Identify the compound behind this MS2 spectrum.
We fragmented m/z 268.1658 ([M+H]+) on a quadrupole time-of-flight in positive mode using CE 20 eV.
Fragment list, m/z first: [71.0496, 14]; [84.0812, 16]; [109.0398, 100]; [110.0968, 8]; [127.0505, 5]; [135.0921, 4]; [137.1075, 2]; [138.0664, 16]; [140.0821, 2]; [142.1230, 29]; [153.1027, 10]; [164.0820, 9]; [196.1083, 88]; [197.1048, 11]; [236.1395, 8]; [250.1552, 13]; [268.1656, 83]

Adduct [M+H]+ -> M = 268.1658 - 1.0073 = 267.1585 Da
Entry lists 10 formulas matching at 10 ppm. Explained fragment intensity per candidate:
C13H21N3O3 +0.9 ppm, 100%
C10H22FN3O4 -3.4 ppm, 18%
C8H22ClN7O +4.1 ppm, 53%
C7H22N7O2P +4.7 ppm, 55%
C11H26NO4P -5.3 ppm, 18%
Fragment-based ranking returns C13H21N3O3; error = +0.9 ppm, RDBE = 5.
Working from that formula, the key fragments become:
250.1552 C13H20N3O2+, loss of water (H2O)
196.1083 C9H14N3O2+, loss of C4H8O
142.1230 C8H16NO+, loss of C5H6N2O2
138.0664 C6H8N3O+, loss of C7H14O2
109.0398 C5H5N2O+, loss of C8H17NO2
84.0812 C5H10N+, loss of C8H12N2O3
71.0496 C4H7O+, loss of C9H15N3O2
Fragment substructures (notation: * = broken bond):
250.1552 *C(COC)CN(CC(*)(C)C)C(=O)c1cn(C)cn1
109.0398 *C(=O)c1cn(C)cn1
Correct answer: COCC1CN(C(=O)c2cn(C)cn2)CC(C)(C)O1 with formula C13H21N3O3
